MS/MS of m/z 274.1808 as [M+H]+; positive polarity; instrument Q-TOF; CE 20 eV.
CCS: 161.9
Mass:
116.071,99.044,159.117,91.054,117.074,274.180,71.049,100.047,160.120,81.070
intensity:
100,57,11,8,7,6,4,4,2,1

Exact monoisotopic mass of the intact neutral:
273.1729
Which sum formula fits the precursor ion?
C17H24NO2+
Exercise: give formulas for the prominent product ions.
159.117 C12H15+, 116.071 C5H10NO2+, 99.044 C5H7O2+
Peak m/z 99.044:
C5H7O2+
Assign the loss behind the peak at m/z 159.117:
C5H9NO2
Key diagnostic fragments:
91.054 = benzyl/tropylium
Top-ranked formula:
C17H23NO2
Total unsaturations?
7
Which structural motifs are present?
amide; benzene ring
What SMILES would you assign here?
O=C(NC1(Cc2ccccc2)CCCC1)C1CCOC1
